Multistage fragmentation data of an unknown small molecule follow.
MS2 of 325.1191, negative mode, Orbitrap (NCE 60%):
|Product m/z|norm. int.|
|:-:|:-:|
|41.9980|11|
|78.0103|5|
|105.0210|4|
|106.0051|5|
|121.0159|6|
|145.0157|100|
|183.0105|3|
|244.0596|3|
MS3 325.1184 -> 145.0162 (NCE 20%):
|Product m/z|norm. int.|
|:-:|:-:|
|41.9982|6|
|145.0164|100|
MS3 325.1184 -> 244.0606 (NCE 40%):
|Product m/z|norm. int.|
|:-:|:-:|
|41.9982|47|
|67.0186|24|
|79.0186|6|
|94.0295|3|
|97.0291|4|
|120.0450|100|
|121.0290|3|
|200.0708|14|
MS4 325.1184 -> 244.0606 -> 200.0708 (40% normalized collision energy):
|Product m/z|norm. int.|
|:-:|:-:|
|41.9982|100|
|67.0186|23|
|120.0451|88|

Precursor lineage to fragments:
C18H17N2O4- -(C10H14NO2)-> C8H3NO2-
{"adduct": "[M-H]-", "formula": "C18H18N2O4", "smiles": "CC(C)CNC(=O)c1ccc2c(c1)C(=O)N(Cc1ccco1)C2=O", "name": "2-(2-furylmethyl)-N-isobutyl-1,3-dioxo-5-isoindolinecarboxamide"}
